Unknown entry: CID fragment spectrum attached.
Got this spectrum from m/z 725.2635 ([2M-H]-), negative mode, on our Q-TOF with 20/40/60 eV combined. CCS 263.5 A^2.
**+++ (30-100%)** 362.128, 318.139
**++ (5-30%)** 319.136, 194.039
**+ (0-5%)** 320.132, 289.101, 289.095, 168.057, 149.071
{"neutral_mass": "363.1350", "precursor_ion": "C36H43Cl2N6O6-", "fragments": "362.128 C18H21ClN3O3-, 194.039 C10H9ClNO-", "formula": "C18H22ClN3O3", "rdbe": "9", "groups": "carboxylic acid, amide, benzene ring, pyrazole, aryl chloride", "smiles": "CCC(NC(=O)Cc1c(C)nn(C)c1C)(C(=O)O)c1ccc(Cl)cc1"}
